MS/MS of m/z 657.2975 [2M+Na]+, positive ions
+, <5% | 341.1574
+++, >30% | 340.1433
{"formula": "C17H20FN3O2", "precursor_ion": "C34H40F2N6NaO4+", "fragments": "340.1433 C17H20FN3NaO2+", "instrument": "Bruker timsTOF Pro 2", "collision_energy": "60 eV", "ccs": "232.6"}
